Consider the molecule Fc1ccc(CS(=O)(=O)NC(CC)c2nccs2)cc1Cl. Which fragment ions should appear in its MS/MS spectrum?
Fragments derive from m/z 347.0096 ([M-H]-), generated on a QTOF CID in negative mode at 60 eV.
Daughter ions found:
above 30% of base peak: 83.991 [C3H2NS-] | 5-30%: 63.963 [O2S-]; 64.970 [HO2S-] | below 5%: 140.041 [C6H8N2S-]
